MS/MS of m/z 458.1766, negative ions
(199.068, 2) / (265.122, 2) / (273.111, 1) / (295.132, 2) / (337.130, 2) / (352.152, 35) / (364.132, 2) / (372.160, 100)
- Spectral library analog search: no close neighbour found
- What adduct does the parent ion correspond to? [M+HCOO]-
- Neutral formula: C17H22F3N7O2
- Major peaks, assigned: 372.160 C17H19FN7O2-; 352.152 C17H18N7O2-
- Anyone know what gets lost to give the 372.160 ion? CH4F2O2
- What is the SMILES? Cc1nn(CC(F)(F)F)c(C)c1C1COCCN1C(=O)c1nc2n(n1)CCCN2
- Instrument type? Bruker timsTOF Pro 2
- Which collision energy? 40 eV
- Collision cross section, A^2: 193.0
